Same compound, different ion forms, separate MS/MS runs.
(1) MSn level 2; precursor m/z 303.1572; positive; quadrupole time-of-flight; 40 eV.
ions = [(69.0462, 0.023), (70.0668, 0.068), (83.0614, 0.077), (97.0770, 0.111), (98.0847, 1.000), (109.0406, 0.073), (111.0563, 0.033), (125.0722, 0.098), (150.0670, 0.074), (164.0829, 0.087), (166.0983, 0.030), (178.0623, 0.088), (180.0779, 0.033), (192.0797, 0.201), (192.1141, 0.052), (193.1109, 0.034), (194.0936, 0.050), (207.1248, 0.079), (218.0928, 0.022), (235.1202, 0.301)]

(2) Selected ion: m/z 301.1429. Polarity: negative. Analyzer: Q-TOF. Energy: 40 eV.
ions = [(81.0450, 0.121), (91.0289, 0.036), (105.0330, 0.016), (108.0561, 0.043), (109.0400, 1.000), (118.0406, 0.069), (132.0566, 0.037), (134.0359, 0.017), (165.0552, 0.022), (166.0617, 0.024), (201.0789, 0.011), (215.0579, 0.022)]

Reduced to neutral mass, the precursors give 302.1499 from 303.1572 as [M+H]+; 302.1502 from 301.1429 as [M-H]-.
Question: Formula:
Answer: C14H18N6O2
Question: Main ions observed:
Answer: from the [M+H]+ precursor, 235.1202 C11H15N4O2+, 178.0623 C8H8N3O2+, 125.0722 C6H9N2O+, 98.0847 C5H10N2+, 97.0770 C5H9N2+
Question: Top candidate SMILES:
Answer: Cc1cc(C(=O)N2CCN(C)C(c3ncc[nH]3)C2)nc(O)n1
Question: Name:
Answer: 4-[3-(1H-imidazol-2-yl)-4-methylpiperazine-1-carbonyl]-6-methylpyrimidin-2-ol
